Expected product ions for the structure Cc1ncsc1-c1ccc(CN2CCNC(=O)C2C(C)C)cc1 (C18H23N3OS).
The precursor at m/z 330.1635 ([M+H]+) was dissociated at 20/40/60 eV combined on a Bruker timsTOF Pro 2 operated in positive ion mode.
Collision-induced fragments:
m/e | 117.070 | 128.063 | 161.042 | 188.054 | 330.164
rel. int. | 3 | 10 | 5 | 100 | 2
assignment | C9H9+ | - | - | C11H10NS+ | C18H24N3OS+
Ion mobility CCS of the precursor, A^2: 186.0
